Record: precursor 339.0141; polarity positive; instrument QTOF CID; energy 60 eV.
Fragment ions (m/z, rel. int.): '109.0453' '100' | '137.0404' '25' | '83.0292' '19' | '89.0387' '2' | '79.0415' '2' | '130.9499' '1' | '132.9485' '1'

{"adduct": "[M+H]+", "neutral_mass": "338.0066", "precursor_ion": "C14H13BrFN2O2+", "fragments": "137.0404 C8H6FO+; 109.0453 C7H6F+", "diagnostic_ions": "109.0453 = fluorobenzyl", "formula": "C14H12BrFN2O2", "rdbe": "9", "groups": "amide, benzene ring, pyridine, aryl fluoride, aryl bromide", "smiles": "Fc1ccc(C(=O)Nc2cn(C)cc(Br)c2=O)c(C)c1"}
